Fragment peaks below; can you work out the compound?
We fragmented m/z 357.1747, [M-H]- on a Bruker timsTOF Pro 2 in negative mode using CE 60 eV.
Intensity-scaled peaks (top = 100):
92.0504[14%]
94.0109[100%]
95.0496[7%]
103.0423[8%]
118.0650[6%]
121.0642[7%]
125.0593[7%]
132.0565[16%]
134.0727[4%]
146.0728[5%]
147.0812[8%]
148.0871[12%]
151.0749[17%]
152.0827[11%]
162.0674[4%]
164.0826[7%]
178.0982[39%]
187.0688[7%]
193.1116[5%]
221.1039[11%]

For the [M-H]- case the neutral comes to 357.1747 + 1.0073 = 358.1820 Da.
formula_candidates=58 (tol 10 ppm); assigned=C16H24F2N4O3; error=+0.9 ppm; rdbe=6
Explaining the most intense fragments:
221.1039 C10H13N4O2-, loss of C6H10F2O
178.0982 C9H12N3O-, loss of C7H11F2NO2
164.0826 C8H10N3O-, loss of C8H13F2NO2
152.0827 C7H10N3O-, loss of C9H13F2NO2
148.0871 C8H10N3-, loss of C8H13F2NO3
132.0565 C7H6N3-, loss of C9H17F2NO3
95.0496 C6H7O-, loss of C10H16F2N4O2
94.0109 C2H2F2NO-, loss of C14H21N3O2
92.0504 C6H6N-, loss of C10H17F2N3O3
Possible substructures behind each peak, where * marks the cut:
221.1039 *C(=O)N1CCCCC1c1nc(COC)n[nH]1
178.0982 *CCCCC(*)c1nc(COC)n[nH]1
164.0826 *CCCC(*)c1nc(COC)n[nH]1
152.0827 *CCC(*)c1nc(COC)n[nH]1
Everything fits COCc1n[nH]c(C2CCCCN2C(=O)C(F)(F)C2(O)CCCC2)n1, a C16H24F2N4O3 molecule.
